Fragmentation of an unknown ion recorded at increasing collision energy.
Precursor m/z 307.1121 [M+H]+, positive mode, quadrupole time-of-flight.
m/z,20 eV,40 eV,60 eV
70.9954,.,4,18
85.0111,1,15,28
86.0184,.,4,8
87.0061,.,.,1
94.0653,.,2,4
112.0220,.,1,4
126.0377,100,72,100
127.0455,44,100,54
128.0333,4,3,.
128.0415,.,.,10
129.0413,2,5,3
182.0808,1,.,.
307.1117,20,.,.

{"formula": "C15H18N2O3S", "smiles": "COCC(=O)Nc1ccc(OCc2sc(C)nc2C)cc1", "name": "N-{4-[(2,4-dimethyl-1,3-thiazol-5-yl)methoxy]phenyl}-2-methoxyacetamide"}
